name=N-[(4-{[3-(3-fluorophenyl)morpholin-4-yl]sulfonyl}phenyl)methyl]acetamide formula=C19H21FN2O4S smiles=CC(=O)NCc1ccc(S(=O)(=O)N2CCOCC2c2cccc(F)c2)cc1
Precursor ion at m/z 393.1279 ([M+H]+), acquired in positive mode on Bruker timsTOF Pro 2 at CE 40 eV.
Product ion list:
77.0395|45 79.0550|78 89.0394|148 91.0549|42 95.0497|45 106.0657|800 107.0499|46 122.0608|241 132.0812|113 148.0761|999 150.0718|80 164.0711|419 176.0819|55 212.0383|108 255.0803|143 270.1295|25
Ion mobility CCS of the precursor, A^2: 189.6
